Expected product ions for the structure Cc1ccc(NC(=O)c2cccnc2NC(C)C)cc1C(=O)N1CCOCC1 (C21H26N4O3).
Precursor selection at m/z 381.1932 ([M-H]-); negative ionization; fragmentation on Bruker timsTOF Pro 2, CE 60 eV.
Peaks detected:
m/z (Th) & Height & label \\
91.030 & 4 & C5H3N2- \\
92.051 & 4 &  \\
93.046 & 100 & C5H5N2- \\
106.066 & 15 & C7H8N- \\
119.061 & 15 & C7H7N2- \\
132.046 & 4 & C8H6NO- \\
150.056 & 18 &  \\
219.114 & 13 & C12H15N2O2- \\
